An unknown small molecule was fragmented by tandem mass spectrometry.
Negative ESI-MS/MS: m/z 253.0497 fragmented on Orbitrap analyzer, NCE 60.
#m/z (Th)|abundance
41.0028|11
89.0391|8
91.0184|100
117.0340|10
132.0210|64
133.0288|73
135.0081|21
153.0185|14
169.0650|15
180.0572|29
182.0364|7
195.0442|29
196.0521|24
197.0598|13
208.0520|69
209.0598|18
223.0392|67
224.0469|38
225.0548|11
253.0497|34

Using [M-H]-, the arithmetic 253.0497 + 1.0073 gives 254.0570 Da for M.
Searched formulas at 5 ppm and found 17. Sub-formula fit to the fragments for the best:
C9H11N4O3P +0.4 ppm, 52%
C8H7FN6O3 +2.4 ppm, 52%
C15H10O4 -3.7 ppm, 100%
C6H12FN4O4P -4.1 ppm, 100%
C7H12ClFN4O3 -4.8 ppm, 76%
Candidate C15H10O4 preferred (-3.7 ppm, RDBE 11); candidates such as C6H12FN4O4P achieve the same coverage only with more heteroatom kinds.
Diagnostic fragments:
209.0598 C14H9O2-, loss of CO2
208.0520 C14H8O2-, loss of CHO2
133.0288 C8H5O2-, loss of C7H4O2
132.0210 C8H4O2-, loss of C7H5O2
91.0184 C6H3O-, loss of C9H6O3
Assign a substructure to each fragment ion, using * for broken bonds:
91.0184 *c1ccc(O)cc1
Compound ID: daidzein; molecular formula C15H10O4; SMILES O=c1c(-c2ccc(O)cc2)coc2cc(O)ccc12
State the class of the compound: Isoflav-2-enes
Typical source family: Fabaceae
